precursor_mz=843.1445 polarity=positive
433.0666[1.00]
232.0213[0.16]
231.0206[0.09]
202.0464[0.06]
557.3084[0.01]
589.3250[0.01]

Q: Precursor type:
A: [2M+Na]+
Q: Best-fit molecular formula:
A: C20H15ClN4O4
Q: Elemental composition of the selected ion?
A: C40H30Cl2N8NaO8+
Q: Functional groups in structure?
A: benzene ring, pyrimidine, aryl chloride
Q: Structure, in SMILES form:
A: Cc1c(-c2noc(-c3ccc(Oc4ccccc4Cl)cc3)n2)c(=O)[nH]c(=O)n1C
Q: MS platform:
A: Bruker timsTOF Pro 2
Q: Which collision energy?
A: 60 eV
Q: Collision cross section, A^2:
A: 281.2
